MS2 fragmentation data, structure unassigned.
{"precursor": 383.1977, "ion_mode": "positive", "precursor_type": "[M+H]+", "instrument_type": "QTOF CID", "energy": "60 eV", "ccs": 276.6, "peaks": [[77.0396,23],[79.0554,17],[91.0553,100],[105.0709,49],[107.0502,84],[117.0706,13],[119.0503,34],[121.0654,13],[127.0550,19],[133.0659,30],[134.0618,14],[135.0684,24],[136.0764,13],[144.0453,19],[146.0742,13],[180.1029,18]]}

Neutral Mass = 382.1893
Precursor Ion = C22H27N2O4+
Fragments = 135.0684 C8H9NO+, 133.0659 C9H9O+, 127.0550 C10H7+, 119.0503 C8H7O+, 107.0502 C7H7O+, 105.0709 C8H9+, 91.0553 C7H7+, 77.0396 C6H5+
Formula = C22H26N2O4
Groups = phenol, urea, benzene ring, morpholine
Smiles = O=C(NCc1ccccc1OCC1CC1)N1CCOC(c2cccc(O)c2)C1
